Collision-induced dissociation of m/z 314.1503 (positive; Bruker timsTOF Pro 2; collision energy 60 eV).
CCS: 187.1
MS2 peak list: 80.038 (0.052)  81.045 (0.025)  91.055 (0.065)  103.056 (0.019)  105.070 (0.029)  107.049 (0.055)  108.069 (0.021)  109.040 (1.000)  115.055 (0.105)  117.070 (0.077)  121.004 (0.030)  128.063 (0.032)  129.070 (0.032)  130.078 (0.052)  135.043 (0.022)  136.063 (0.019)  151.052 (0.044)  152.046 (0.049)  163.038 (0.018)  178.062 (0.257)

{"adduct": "[M+H]+", "neutral_mass": "313.1426", "precursor_ion": "C17H20N3O3+", "fragments": "178.062 C8H8N3O2+, 152.046 C6H6N3O2+, 130.078 C10H10+, 117.070 C9H9+, 115.055 C9H7+, 109.040 C5H5N2O+, 91.055 C7H7+, 80.038 C4H4N2+", "formula": "C17H19N3O3", "rdbe": "10", "groups": "carboxylic acid, amide, benzene ring, pyrazole", "smiles": "Cn1nc(C(=O)O)cc1C(=O)NC1CC(C)(c2ccccc2)C1"}
